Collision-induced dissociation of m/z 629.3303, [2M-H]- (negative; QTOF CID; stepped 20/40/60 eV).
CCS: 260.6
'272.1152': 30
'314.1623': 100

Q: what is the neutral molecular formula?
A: C16H21N5O2
Q: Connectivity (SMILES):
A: CC(C)n1cnnc1C1CCN(C(=O)c2cncc(O)c2)CC1
